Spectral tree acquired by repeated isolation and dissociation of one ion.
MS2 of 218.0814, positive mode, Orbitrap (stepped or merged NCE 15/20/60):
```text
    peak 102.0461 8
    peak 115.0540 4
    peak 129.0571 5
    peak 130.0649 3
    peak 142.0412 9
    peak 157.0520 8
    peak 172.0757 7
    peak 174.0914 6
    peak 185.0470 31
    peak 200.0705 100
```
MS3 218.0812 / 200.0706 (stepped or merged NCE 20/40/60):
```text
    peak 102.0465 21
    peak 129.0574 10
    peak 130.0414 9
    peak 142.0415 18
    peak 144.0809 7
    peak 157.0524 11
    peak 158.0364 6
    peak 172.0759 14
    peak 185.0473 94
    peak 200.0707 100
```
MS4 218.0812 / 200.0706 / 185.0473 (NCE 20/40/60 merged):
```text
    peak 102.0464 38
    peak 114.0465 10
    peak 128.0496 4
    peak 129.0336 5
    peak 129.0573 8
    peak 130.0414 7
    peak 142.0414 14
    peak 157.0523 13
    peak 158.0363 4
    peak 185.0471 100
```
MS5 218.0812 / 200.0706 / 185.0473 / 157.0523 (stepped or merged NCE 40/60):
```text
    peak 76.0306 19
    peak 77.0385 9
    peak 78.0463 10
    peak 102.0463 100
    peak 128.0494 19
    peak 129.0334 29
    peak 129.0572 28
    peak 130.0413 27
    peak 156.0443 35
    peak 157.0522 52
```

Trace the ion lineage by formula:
C12H12NO3+, minus H2O gives C12H10NO2+, minus CH3 gives C11H7NO2+, minus CO gives C10H7NO+
1. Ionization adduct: [M+H]+
2. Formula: C12H11NO3
3. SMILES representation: COc1ccccc1-c1c[nH]cc1C(=O)O
4. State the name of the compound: 4-(2-methoxyphenyl)-1H-pyrrole-3-carboxylic acid
